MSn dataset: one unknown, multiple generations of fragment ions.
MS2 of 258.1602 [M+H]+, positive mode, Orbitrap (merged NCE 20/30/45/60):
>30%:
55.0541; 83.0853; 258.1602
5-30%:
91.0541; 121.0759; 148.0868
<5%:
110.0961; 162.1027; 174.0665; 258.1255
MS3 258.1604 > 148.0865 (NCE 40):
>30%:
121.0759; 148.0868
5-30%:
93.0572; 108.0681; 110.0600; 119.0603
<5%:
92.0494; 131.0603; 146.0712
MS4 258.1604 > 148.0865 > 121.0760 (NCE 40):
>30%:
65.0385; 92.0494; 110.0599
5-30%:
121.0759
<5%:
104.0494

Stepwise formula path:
C15H20N3O+ -(C7H10O)-> C8H10N3+ -(CHN)-> C7H9N2+
{"formula": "C15H19N3O", "smiles": "Cc1cccn2c(NC(=O)C(C)C3CCC3)cnc12"}
